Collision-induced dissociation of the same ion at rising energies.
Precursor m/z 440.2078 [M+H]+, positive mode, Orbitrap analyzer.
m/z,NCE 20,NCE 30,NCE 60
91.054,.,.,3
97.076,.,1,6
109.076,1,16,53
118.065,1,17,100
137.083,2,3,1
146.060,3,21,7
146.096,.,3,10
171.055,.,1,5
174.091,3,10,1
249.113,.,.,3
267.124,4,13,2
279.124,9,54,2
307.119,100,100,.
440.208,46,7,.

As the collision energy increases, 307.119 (C17H15N4O2+) gives way to 118.065 (C8H8N+) as the dominant ion.
{"formula": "C26H25N5O2", "smiles": "Cc1cc(C)n(-c2nc(-c3ccccc3)cc(=O)n2CC(=O)N2CCCc3ccccc32)n1"}
